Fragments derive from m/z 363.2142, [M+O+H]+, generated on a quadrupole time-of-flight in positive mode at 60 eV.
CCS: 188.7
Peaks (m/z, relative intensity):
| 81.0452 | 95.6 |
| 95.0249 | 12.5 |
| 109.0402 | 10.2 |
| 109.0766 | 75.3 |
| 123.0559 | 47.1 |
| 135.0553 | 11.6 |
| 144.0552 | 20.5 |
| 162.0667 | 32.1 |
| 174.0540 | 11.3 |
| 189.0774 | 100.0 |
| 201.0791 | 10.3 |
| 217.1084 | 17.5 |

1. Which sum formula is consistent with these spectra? C17H26N6O2
2. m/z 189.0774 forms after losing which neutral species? C8H18N2O2
3. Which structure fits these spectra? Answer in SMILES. CCn1nccc1CN(C)C(=O)c1nn(C)cc1CN1CCC(O)C1
